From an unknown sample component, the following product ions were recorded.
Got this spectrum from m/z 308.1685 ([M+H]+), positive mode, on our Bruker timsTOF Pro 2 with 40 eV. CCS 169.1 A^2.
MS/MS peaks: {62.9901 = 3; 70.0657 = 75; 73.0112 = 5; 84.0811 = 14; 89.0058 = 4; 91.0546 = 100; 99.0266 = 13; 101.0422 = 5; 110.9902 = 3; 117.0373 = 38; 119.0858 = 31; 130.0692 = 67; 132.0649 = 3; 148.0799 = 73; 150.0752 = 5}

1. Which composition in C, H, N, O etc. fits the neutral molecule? C17H25NO2S
2. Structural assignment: CCC(CC(=O)N(C)C1CCS(=O)CC1)c1ccccc1
